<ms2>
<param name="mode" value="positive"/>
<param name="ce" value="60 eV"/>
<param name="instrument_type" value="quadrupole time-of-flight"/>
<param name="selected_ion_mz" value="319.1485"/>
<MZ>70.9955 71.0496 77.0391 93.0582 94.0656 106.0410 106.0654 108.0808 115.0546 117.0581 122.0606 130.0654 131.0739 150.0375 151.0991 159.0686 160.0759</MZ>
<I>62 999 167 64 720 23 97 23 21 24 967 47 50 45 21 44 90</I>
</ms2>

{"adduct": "[M+H]+", "fragments": "122.0606 C7H8NO+, 94.0656 C6H8N+, 71.0496 C4H7O+", "formula": "C17H22N2O2S", "rdbe": "8", "smiles": "CCOc1cc(C)ccc1NCc1csc(C2CCCO2)n1"}
